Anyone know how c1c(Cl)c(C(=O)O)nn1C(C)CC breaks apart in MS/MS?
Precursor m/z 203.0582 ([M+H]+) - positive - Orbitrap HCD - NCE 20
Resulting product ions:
57.0696 <0.25> C4H9+
128.9847 <0.65> C4H2ClN2O+
146.9953 <0.59> C4H4ClN2O2+
185.0473 <0.36> C8H10ClN2O+
203.0579 <1.00> C8H12ClN2O2+
